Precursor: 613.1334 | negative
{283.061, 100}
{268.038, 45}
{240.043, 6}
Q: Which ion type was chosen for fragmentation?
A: [M+Cl]-
Q: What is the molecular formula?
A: C27H30O14
Q: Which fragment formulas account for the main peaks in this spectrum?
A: 283.061 C16H11O5-, 268.038 C15H8O5-, 240.043 C14H8O4-
Q: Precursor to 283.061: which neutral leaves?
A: C11H19ClO9
Q: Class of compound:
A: Isoflavonoids
Q: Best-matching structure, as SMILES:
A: COc1cc2c(=O)c(-c3ccc(O)cc3)coc2cc1OC1OC(COC2OCC(O)C(O)C2O)C(O)C(O)C1O
Q: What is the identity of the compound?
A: 6''-O-xylosyl-glycitin
Q: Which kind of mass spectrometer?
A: Orbitrap ID-X
Q: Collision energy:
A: merged NCE 20/30/60
